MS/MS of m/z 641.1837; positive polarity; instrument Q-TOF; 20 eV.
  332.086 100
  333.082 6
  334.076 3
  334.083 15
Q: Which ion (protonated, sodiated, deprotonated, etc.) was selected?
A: [2M+Na]+
Q: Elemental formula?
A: C14H19N3OS2
